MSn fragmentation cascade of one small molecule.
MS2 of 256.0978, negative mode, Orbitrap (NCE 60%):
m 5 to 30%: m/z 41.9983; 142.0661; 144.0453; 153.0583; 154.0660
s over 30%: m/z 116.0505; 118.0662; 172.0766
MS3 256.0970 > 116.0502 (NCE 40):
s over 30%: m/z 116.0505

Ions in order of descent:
C15H14NO3- -(C7H8O3)-> C8H6N-
Question: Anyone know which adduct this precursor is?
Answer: [M-H]-
Question: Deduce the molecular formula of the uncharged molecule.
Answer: C15H15NO3
Question: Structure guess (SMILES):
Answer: O=C(O)C1CN(C(=O)C2CC23CC3)c2ccccc21
